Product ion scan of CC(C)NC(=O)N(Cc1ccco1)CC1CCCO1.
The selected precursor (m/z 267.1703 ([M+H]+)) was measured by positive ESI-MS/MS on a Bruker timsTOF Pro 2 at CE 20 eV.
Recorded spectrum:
msms = {81.0340: (100, "C5H5O+"), 100.0762: (3, "C5H10NO+"), 114.0918: (7, "C6H12NO+"), 140.1076: (3, "C8H14NO+"), 182.1178: (65, "C10H16NO2+"), 267.1708: (5, "C14H23N2O3+")}
CCS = 160.8
